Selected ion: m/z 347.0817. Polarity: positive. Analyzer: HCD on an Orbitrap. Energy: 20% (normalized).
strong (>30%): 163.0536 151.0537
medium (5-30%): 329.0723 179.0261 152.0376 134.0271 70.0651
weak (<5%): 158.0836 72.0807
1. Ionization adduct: [M+H]+
2. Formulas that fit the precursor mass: C18H13F3N2S (-2.1 ppm), C14H19ClN2O4S (-2.8 ppm), C11H19FO9S (+3.0 ppm); 59 CHNOPSFCl formulas within 5 ppm
3. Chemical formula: C14H19ClN2O4S
4. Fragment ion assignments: 329.0723 C14H18ClN2O3S+, 163.0536 C5H11N2O2S+, 151.0537 C4H11N2O2S+
5. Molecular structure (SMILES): C1CCCN1S(=O)(=O)NCC(Cc1ccc(Cl)cc1)C(=O)O
